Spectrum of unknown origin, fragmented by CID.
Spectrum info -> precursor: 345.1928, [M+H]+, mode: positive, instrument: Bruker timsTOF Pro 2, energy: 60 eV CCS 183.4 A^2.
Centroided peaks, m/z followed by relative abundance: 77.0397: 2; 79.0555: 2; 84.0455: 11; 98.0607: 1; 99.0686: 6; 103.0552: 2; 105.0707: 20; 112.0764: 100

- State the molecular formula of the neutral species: C18H24N4O3
- So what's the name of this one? 2-[(2R,3S)-2-methyl-3-(3-methyl-1,2,4-oxadiazol-5-yl)morpholin-4-yl]-N-[(2-methylphenyl)methyl]acetamide
- Give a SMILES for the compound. Cc1noc(C2C(C)OCCN2CC(=O)NCc2ccccc2C)n1
